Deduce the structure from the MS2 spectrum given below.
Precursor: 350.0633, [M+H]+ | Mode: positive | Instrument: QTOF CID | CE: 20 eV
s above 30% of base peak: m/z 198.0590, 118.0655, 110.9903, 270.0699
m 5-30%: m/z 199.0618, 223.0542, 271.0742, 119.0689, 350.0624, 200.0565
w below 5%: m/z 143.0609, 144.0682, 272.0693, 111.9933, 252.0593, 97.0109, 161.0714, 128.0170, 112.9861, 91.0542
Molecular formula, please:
C15H15N3O3S2
Top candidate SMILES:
n1c(CNc2ccccc2CS(C)(=O)=O)noc1-c1cccs1
Any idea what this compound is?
2-(methanesulfonylmethyl)-N-{[5-(thiophen-2-yl)-1,2,4-oxadiazol-3-yl]methyl}aniline
